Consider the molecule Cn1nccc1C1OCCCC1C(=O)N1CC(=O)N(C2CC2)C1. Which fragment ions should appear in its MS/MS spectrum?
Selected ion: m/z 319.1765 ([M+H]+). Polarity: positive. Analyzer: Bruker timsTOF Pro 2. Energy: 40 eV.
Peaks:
70.0655;49
95.0608;100
108.0807;20
109.0400;36
121.0766;34
133.0763;41
147.0921;42
149.1079;75
165.1026;24
193.0973;47
205.0974;25
222.1241;38
Ion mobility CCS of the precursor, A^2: 180.0
